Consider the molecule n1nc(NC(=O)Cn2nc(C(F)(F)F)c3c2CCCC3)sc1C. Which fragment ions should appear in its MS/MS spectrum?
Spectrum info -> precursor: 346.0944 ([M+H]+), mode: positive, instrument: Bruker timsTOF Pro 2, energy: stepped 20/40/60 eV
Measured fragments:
(99.002 8)
(109.046 8)
(116.029 80)
(128.029 9)
(132.069 9)
(133.076 8)
(136.056 9)
(156.063 12)
(163.067 10)
(168.050 7)
(183.074 53)
(203.080 74)
(211.069 7)
(231.074 46)
(326.088 10)
(346.095 100)
